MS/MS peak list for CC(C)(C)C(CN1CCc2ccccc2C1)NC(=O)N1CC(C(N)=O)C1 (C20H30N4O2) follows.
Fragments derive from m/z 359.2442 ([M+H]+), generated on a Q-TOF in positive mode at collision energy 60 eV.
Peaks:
strong (>30%): 155.1182 [C8H15N2O+] 146.0969 [C10H12N+] 143.0013 119.0858 [C9H11+] 117.0703 [C9H9+] 112.1126 [C7H14N+] 85.0396 [C3H5N2O+] 70.0649 [C4H8N+]
Ion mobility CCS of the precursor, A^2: 188.6
